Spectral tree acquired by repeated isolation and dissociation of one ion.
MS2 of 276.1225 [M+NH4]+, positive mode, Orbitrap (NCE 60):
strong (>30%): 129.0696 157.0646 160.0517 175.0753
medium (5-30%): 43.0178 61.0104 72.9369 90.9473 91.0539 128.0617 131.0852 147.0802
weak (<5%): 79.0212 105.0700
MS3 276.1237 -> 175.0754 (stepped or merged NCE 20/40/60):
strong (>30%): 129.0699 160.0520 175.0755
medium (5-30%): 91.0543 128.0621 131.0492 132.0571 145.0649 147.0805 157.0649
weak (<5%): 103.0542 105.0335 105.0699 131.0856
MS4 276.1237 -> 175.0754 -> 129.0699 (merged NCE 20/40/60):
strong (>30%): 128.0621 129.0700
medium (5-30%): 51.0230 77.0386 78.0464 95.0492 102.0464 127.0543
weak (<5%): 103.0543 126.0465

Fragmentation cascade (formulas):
C15H18NO4+ -(C4H7NO2)-> C11H11O2+ -(CH2O2)-> C10H9+
- What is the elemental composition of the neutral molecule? C15H14O4
- Chemotaxonomic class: Benzenoids / Naphthalenes
- Annotated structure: CC(=O)Oc1c(C)cc(OC(C)=O)c2ccccc12
- What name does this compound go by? Acetomenaphthone
